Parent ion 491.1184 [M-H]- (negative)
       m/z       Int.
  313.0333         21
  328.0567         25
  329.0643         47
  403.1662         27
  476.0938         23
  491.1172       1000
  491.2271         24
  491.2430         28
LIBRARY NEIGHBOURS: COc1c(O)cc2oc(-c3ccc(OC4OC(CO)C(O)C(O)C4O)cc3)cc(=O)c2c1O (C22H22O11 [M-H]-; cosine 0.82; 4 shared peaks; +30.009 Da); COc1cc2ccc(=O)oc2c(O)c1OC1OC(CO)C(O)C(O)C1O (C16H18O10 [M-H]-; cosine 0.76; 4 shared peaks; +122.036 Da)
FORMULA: C23H24O12
NEUTRAL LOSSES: C6H10O5 (an anhydrohexose) to 329.0643
CLASS: Flavonoids / Flavonoid glycosides
NP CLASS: Shikimates and Phenylpropanoids; Flavonoids
GROUPS: phenol; alcohol; methoxy; glycoside; benzene ring
SMILES: COc1cc(-c2cc(=O)c3c(O)c(OC)c(OC4OC(CO)C(O)C(O)C4O)cc3o2)ccc1O
NAME: jaceoside
INSTRUMENT: Orbitrap ID-X
COLLISION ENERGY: 20% (normalized)
